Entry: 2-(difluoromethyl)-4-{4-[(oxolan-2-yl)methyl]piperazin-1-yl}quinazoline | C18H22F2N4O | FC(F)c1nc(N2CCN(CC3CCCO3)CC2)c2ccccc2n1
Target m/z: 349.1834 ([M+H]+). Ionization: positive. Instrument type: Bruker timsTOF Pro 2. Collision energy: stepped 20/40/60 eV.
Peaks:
349.184 100
248.100 29
222.084 94
202.077 5
182.071 6
181.063 3
179.042 4
155.061 10
129.045 19
128.107 4
85.065 2
